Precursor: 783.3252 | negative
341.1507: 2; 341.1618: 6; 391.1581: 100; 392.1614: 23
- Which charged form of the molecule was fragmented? [2M-H]-
- What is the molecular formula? C19H22F2N4O3
- What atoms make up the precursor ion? C38H43F4N8O6-
- Label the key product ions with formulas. 341.1618 C18H21N4O3-
- What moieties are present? amide, benzene ring, piperidine, pyrazole
- What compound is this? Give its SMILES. NC(=O)CCC1CCCN(C(=O)c2c[nH]nc2-c2cccc(OC(F)F)c2)C1
- Which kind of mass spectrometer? Bruker timsTOF Pro 2
- Which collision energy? 20/40/60 eV combined
- CCS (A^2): 266.6
